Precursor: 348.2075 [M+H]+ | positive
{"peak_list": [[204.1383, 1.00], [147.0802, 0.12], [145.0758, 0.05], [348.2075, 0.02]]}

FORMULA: C22H25N3O
PRECURSOR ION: C22H26N3O+
FRAGMENTS: 204.1383 C13H18NO+, 147.0802 C10H11O+, 145.0758 C9H9N2+
SMILES: c1(CCCC(=O)NCCCn2ccnc2-c2ccccc2)ccccc1
INSTRUMENT: Orbitrap ID-X
COLLISION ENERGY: 30% (normalized)
